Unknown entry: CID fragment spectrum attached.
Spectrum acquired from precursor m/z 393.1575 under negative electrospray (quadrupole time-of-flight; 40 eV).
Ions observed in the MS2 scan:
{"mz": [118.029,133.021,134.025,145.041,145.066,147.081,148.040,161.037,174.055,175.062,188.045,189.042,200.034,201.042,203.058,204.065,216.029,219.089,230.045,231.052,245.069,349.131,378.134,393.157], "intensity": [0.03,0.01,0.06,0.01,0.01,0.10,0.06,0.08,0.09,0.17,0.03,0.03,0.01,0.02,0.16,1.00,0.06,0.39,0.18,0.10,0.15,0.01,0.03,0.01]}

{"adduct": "[M-H]-", "neutral_mass": "394.1641", "precursor_ion": "C21H21N4O4-", "fragments": "245.069 C11H9N4O3-; 231.052 C10H7N4O3-; 219.089 C10H11N4O2-; 203.058 C9H7N4O2-; 188.045 C9H6N3O2-; 175.062 C8H7N4O-; 174.055 C10H8NO2-; 147.081 C10H11O-", "formula": "C21H22N4O4", "rdbe": "13", "groups": "amide, methoxy, benzene ring", "smiles": "COc1ccc(-c2nnc(NC(=O)C3Cc4cc(C)c(C)cc4O3)[nH]2)c(OC)c1", "name": "N-[5-(2,4-dimethoxyphenyl)-4H-1,2,4-triazol-3-yl]-5,6-dimethyl-2,3-dihydro-1-benzofuran-2-carboxamide"}
